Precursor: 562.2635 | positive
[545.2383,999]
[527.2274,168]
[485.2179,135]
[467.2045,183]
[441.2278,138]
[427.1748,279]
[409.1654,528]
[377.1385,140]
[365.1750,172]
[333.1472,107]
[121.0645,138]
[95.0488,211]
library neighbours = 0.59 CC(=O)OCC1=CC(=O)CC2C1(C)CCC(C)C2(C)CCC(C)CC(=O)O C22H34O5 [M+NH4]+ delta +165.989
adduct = [M+NH4]+
neutral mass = 544.2308
formula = C29H36O10
precursor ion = C29H40NO10+
fragments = 545.2383 C29H37O10+; 467.2045 C27H31O7+; 427.1748 C24H27O7+; 409.1654 C24H25O6+; 95.0488 C6H7O+
rdbe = 12
groups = ester, lactone, alcohol, methoxy, furan, epoxide
smiles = COC(=O)C=CC12COC(C)(C)C1C(O)C(OC(C)=O)C1(C)C2CCC2(C)C(c3ccoc3)OC(=O)C3OC321
instrument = Orbitrap ID-X
collision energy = NCE 15%
